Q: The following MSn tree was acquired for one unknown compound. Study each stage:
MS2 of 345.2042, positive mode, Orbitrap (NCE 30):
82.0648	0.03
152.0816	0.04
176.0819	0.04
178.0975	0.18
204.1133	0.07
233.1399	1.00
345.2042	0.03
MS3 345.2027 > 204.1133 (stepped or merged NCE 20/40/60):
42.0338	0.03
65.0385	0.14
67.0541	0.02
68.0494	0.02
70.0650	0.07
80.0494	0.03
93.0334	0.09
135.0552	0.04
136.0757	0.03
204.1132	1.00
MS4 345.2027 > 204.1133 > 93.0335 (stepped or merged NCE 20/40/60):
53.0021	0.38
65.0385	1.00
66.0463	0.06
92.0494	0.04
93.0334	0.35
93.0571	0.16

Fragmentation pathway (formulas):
C17H25N6O2+ -(C6H11N3O)-> C11H14N3O+
Adduct	[M+H]+
Formula	C17H24N6O2
Smiles	o1nc(C(C)C)nc1CN1CCN(c2nc(C3CC3)cc(=O)[nH]2)CC1
